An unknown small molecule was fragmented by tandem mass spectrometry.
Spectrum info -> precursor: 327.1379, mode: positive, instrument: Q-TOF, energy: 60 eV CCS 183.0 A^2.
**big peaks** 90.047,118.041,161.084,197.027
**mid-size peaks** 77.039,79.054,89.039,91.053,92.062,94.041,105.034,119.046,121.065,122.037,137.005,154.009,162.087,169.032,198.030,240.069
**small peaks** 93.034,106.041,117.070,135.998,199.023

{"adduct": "[M+H]+", "formula": "C15H22N2O4S", "smiles": "Cc1ccc(C(=O)NCCN2CCOCC2)cc1S(C)(=O)=O"}
